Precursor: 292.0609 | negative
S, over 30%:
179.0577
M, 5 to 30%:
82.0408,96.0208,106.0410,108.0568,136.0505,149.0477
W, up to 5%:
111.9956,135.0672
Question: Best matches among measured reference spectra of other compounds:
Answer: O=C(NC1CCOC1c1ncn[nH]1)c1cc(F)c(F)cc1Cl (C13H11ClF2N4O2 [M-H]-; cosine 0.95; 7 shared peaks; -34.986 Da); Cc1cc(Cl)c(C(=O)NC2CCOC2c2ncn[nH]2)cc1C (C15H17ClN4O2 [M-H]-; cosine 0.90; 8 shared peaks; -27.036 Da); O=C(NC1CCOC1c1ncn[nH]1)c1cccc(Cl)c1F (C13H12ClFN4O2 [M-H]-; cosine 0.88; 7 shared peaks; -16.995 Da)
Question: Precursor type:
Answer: [M-H]-
Question: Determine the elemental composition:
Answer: C12H12ClN5O2
Question: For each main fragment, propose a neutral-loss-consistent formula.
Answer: 179.0577 C7H7N4O2-, 136.0505 C6H6N3O-, 106.0410 C5H4N3-
Question: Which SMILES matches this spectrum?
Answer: n1cnc(C2OCCC2NC(=O)c2ccncc2Cl)[nH]1
Question: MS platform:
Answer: Bruker timsTOF Pro 2
Question: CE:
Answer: 40 eV
Question: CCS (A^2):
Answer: 163.3
